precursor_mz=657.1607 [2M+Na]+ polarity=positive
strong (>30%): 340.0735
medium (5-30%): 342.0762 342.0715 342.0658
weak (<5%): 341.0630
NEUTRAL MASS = 317.0852
FORMULA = C14H20ClNO3S
INSTRUMENT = Bruker timsTOF Pro 2
COLLISION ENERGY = 20 eV
CCS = 259.0
